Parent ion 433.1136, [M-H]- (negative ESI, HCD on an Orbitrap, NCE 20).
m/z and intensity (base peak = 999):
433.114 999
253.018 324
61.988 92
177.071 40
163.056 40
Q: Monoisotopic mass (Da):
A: 434.1209
Q: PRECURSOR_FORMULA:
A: C22H20ClF2N2O3-
Q: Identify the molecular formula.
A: C22H21ClF2N2O3
Q: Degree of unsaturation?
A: 12
Q: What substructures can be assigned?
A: amide, lactam, benzene ring, aryl fluoride, aryl chloride
Q: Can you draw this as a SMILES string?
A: O=C1C(NC(=O)C2(c3ccc(F)cc3)CCOCC2)CCN1c1ccc(Cl)c(F)c1
